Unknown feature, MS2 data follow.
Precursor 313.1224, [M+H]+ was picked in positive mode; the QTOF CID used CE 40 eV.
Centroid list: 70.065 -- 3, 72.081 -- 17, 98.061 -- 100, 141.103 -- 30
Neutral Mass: 312.1144
Precursor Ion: C14H21N2O4S+
Fragments: 141.103 C7H13N2O+, 98.061 C5H8NO+, 72.081 C4H10N+, 70.065 C4H8N+
Diagnostic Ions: 70.065 = pyrrolinium (proline/pyrrolidine immonium)
Formula: C14H20N2O4S
Rdbe: 6
Groups: urea, benzene ring, pyrrolidine
Smiles: CS(=O)(=O)c1ccc(OCCNC(=O)N2CCCC2)cc1
Name: N-[2-(4-methanesulfonylphenoxy)ethyl]pyrrolidine-1-carboxamide
